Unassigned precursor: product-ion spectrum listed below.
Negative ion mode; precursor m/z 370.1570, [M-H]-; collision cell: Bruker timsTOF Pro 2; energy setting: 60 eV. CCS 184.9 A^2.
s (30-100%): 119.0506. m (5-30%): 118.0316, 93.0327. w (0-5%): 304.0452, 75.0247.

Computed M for [M-H]-: 370.1570 + 1.0073 = 371.1643
Mass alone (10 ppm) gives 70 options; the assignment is C20H22FN3O3, error -0.7 ppm, RDBE 11.
Fragment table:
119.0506 C8H7O-, loss of C12H14FN3O2
93.0327 C6H5O-, loss of C14H16FN3O2
Portions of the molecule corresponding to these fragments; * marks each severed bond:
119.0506 *C(C)c1cccc(O)c1
93.0327 *c1cccc(O)c1
Confirmed: CC(NC(=O)N1CCN(C(=O)c2cccc(F)c2)CC1)c1cccc(O)c1 (C20H22FN3O3).
